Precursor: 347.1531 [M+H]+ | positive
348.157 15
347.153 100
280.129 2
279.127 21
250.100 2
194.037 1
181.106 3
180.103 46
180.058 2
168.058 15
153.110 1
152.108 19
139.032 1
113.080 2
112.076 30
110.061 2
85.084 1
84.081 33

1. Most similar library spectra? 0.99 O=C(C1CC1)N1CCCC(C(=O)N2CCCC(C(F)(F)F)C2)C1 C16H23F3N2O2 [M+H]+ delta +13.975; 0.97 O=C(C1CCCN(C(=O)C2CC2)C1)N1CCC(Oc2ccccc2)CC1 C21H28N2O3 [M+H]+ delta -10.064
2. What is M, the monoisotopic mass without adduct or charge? 346.1448
3. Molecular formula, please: C19H23ClN2O2
4. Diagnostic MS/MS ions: 84.081 = tetrahydropyridinium (piperidine type)
5. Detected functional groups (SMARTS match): amide, benzene ring, piperidine, aryl chloride
6. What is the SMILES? O=C(C1CCCN(C(=O)C2CC2)C1)N1CCc2ccc(Cl)cc2C1
7. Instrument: Bruker timsTOF Pro 2
8. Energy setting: 20/40/60 eV combined
9. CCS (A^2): 185.0
